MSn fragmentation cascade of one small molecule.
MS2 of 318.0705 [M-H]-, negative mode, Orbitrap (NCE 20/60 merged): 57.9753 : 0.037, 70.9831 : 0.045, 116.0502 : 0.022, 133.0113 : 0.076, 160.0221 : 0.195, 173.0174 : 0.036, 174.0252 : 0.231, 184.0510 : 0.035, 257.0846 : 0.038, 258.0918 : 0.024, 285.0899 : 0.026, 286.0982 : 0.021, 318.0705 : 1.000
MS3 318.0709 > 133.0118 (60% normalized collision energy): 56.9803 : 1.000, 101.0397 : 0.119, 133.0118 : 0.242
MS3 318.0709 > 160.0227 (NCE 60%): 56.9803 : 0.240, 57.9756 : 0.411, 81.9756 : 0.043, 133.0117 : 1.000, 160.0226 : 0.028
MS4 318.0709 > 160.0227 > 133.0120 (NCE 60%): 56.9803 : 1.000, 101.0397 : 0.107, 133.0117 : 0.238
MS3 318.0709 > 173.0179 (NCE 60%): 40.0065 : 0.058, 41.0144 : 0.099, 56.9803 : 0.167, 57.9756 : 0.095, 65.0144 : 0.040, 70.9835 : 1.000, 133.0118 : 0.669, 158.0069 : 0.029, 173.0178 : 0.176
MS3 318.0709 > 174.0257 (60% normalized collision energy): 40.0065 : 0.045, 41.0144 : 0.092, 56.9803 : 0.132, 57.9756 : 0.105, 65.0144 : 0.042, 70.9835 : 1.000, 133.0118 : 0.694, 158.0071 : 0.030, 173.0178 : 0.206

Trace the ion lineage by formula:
C18H12N3OS- -(C9H6N2O)-> C9H6NS- -(CHN)-> C8H5S-
FORMULA: C18H13N3OS
SMILES: O=c1cc(-c2ccccc2)[nH]n1-c1nc(-c2ccccc2)cs1
NAME: 5-Phenyl-2-(4-phenyl-1,3-thiazol-2-yl)-2,4-dihydro-3H-pyrazol-3-one
